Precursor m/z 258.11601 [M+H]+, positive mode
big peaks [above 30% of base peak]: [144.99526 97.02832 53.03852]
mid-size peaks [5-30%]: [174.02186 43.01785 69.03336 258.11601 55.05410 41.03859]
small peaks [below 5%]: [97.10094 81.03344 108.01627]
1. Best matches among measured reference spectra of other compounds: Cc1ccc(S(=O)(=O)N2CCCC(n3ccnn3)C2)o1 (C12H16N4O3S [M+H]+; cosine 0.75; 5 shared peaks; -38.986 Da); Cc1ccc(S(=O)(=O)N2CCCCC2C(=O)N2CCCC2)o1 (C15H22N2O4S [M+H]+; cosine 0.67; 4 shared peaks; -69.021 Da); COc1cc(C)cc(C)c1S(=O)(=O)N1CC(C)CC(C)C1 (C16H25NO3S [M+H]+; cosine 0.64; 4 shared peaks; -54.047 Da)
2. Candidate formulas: C12H19NO3S (+0.7 ppm), C10H21F2NS2 (+1.5 ppm), C12H17ClFN3 (-3.0 ppm), C7H14F3N5O2 (-4.8 ppm); 10 CHNOPSFCl formulas within 5 ppm
3. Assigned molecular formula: C12H19NO3S
4. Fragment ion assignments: 174.02186 C6H8NO3S+, 144.99526 C5H5O3S+, 97.10094 C7H13+, 81.03344 C5H5O+, 69.03336 C4H5O+, 55.05410 C4H7+, 53.03852 C4H5+, 41.03859 C3H5+
5. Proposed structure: CCC1(CC)CN(S(=O)(=O)c2ccc(C)o2)C1
6. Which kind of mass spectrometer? Orbitrap ID-X, MSn scans merged into one pseudo-MS2
7. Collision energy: NCE 20/30/40/60 merged
